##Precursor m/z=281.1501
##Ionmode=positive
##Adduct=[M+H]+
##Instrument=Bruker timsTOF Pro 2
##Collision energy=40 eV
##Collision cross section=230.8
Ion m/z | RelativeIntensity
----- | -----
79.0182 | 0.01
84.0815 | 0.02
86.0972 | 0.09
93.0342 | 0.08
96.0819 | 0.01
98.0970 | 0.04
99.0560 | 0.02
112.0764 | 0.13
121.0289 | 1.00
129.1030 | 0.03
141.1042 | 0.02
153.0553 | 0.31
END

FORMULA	C14H20N2O4
SMILES	C=C(C)CN(C)C(=O)NCc1cc(C(=O)OC)c(C)o1
